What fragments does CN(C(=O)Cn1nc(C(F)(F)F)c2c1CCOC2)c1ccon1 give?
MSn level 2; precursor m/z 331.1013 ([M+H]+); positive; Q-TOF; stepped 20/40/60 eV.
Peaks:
82.030,17
99.056,12 = C4H7N2O+
101.020,5
106.053,4
111.056,24
127.036,8
128.032,9
139.051,53
148.038,8
155.042,8
175.049,100 = C7H6F3N2+
187.049,6 = C8H6F3N2+
205.059,82 = C8H8F3N2O+
301.091,13 = C12H12F3N4O2+
313.091,4 = C13H12F3N4O2+
331.102,92 = C13H14F3N4O3+
